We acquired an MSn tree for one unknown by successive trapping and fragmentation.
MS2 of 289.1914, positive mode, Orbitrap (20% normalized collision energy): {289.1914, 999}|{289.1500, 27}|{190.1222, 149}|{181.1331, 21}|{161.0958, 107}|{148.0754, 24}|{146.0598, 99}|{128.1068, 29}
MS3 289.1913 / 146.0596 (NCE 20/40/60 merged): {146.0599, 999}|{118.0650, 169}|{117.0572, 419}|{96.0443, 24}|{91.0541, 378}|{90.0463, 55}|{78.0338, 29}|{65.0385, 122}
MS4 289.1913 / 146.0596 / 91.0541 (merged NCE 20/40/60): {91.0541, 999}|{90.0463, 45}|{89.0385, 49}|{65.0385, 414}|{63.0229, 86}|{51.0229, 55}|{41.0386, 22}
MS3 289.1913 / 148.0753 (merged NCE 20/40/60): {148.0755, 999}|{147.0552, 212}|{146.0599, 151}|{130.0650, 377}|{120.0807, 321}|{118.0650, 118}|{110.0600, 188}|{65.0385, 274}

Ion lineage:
C17H25N2O2+, minus C8H17NO gives C9H8NO+, minus C2HNO gives C7H7+
C17H25N2O2+, minus C8H15NO gives C9H10NO+
1. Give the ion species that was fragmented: [M+H]+
2. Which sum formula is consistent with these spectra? C17H24N2O2
3. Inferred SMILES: c1ccc(C(=O)N2CCC(CO)(CCC)C2)c(C2CC2)n1
